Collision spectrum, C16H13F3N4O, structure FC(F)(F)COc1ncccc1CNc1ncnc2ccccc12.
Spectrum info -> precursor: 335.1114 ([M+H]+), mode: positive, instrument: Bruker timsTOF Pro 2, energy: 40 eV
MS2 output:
above 30% of base peak: 92.0499 [C6H6N+], 190.0479 [C8H7F3NO+]. 5-30%: 162.0529 [C7H7F3N+]. below 5%: 110.0404, 335.1118 [C16H14F3N4O+].
